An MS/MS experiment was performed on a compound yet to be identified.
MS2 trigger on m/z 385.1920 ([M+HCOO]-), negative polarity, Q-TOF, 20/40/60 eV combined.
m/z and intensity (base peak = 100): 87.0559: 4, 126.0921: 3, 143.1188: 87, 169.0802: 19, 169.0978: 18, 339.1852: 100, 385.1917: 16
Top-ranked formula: C16H28N4O2S. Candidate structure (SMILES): CC(NC(=O)NCc1csc(C(C)(C)C)n1)C(=O)NC(C)(C)C. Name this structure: N-tert-butyl-2-({[(2-tert-butyl-1,3-thiazol-4-yl)methyl]carbamoyl}amino)propanamide.
